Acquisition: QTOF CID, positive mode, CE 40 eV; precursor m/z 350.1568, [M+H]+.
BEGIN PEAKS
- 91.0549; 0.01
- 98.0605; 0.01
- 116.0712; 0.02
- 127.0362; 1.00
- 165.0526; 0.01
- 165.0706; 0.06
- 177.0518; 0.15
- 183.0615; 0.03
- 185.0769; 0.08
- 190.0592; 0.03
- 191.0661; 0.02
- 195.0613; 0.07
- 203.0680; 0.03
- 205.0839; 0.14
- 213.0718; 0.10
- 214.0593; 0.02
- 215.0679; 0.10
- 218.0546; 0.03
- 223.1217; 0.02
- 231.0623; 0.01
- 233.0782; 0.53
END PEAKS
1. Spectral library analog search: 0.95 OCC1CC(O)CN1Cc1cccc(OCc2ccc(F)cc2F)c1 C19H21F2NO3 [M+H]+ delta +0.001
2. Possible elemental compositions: C19H21F2NO3 (+1.6 ppm), C8H25Cl2N9O2 (-3.7 ppm), C11H20FN7O5 (-4.2 ppm), C12H26F2NO6P (+8.4 ppm); 55 CHNOPSFCl formulas within 10 ppm
3. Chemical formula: C19H21F2NO3
4. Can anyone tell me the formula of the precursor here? C19H22F2NO3+
5. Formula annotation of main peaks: 233.0782 C14H11F2O+; 218.0546 C13H8F2O+; 215.0679 C14H9F2+; 205.0839 C13H11F2+; 127.0362 C7H5F2+
6. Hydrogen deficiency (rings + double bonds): 9
7. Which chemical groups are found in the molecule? alcohol, tertiary amine, benzene ring, pyrrolidine, aryl fluoride
8. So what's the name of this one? 1-({3-[(2,4-difluorophenyl)methoxy]phenyl}methyl)-4-(hydroxymethyl)pyrrolidin-3-ol
9. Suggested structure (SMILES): OCC1CN(Cc2cccc(OCc3ccc(F)cc3F)c2)CC1O
